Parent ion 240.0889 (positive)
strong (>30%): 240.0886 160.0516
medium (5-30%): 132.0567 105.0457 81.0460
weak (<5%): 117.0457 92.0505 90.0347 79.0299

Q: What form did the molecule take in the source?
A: [M+H]+
Q: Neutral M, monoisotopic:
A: 239.0807
Q: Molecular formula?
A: C12H9N5O
Q: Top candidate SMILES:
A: O=C(Nc1nc2ccccc2[nH]1)c1ccncn1
Q: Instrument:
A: Bruker timsTOF Pro 2
Q: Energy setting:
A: 20/40/60 eV combined
Q: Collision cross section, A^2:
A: 151.5
